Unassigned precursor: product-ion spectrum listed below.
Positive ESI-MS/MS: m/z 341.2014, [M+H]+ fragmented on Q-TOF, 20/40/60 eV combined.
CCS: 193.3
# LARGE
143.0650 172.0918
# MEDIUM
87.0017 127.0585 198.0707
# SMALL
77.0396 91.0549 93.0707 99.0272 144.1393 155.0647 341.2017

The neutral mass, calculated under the [M+H]+ assumption, is 341.2014 - 1.0073 = 340.1941 Da.
Neutral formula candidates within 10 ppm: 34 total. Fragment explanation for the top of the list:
C16H28N4O2S +2.4 ppm, 100%
C11H29ClN8S +4.9 ppm, 94%
C13H26F2N4O4 +5.6 ppm, 92%
C18H29ClN2O2 +7.0 ppm, 96%
Record: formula C16H28N4O2S; mass accuracy +2.4 ppm; RDBE 5; chosen by fragment support.
Assign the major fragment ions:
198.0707 C8H12N3OS+, loss of C8H17NO
172.0918 C7H14N3S+, loss of C9H15NO2
155.0647 C7H11N2S+, loss of C9H18N2O2
143.0650 C6H11N2S+, loss of C10H18N2O2
93.0707 C7H9+, loss of C9H20N4O2S
87.0017 C2H3N2S+, loss of C14H26N2O2
Substructures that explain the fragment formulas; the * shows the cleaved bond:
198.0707 *C(=O)NCc1nnc(C(C)(C)C)s1
172.0918 *NCc1nnc(C(C)(C)C)s1
155.0647 *Cc1nnc(C(C)(C)C)s1
143.0650 *c1nnc(C(C)(C)C)s1
In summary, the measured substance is CC1CC(CNC(=O)NCc2nnc(C(C)(C)C)s2)CC(C)O1, of composition C16H28N4O2S.
